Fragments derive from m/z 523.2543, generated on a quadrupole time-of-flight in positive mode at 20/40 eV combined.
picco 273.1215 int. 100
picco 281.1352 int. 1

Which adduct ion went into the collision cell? [2M+Na]+
Q: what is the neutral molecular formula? C13H18N2O3
Formula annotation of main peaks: 273.1215 C13H18N2NaO3+
Note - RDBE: 6
